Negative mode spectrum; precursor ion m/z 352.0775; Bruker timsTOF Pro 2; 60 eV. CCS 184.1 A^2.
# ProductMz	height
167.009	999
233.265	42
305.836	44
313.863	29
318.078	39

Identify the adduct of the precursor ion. [M+HCOO]-. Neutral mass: 307.0791. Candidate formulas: C14H14FN3O2S (+0.7 ppm), C19H14ClNO (+9.5 ppm), C11H15ClF5NO (+10.0 ppm); 54 CHNOPSFCl formulas within 10 ppm. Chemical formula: C14H14FN3O2S. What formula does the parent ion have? C15H15FN3O4S-. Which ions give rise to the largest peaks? 167.009 C7H4FN2S-. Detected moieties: lactam; alcohol; benzene ring; thiazole; aryl fluoride. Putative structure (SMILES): O=C1NCC(O)CC12CN(c1nc3cccc(F)c3s1)C2.
